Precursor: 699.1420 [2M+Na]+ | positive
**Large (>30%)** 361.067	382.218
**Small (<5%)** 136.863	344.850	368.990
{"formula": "C15H18N2O3S2", "instrument": "Bruker timsTOF Pro 2", "collision_energy": "60 eV", "ccs": "245.7"}
